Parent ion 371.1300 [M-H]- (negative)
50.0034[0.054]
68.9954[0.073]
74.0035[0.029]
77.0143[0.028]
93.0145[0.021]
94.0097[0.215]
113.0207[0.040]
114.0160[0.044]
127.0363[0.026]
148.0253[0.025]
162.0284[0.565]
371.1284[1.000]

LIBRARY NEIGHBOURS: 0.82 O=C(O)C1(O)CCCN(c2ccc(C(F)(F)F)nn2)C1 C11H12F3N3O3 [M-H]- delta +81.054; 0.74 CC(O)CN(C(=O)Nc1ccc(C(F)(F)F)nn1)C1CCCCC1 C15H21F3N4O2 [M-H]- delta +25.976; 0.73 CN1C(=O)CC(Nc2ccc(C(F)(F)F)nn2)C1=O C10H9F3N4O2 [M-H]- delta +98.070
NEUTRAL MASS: 372.1373
FORMULA: C17H17F5N4
RDBE: 9
GROUPS: tertiary amine, benzene ring, piperidine, trifluoromethyl, aryl fluoride
SMILES: Fc1ccc(CN2CCC(Nc3ccc(C(F)(F)F)nn3)CC2)cc1F
INSTRUMENT: Orbitrap ID-X, MSn scans merged into one pseudo-MS2
COLLISION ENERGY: NCE 20/40/45/60 merged
